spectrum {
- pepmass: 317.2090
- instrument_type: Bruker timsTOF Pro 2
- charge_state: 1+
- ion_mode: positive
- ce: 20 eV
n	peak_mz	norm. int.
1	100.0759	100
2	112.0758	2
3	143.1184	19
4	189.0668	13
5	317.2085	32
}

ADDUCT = [M+H]+
FORMULA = C16H24N6O
PRECURSOR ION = C16H25N6O+
FRAGMENTS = 143.1184 C7H15N2O+, 100.0759 C5H10NO+
DIAGNOSTIC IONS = 100.0759 = methylene-morpholinium
GROUPS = secondary amine; tertiary amine; benzene ring; morpholine
SMILES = Cc1cccc(C)c1-n1nnnc1CNCC1CN(C)CCO1
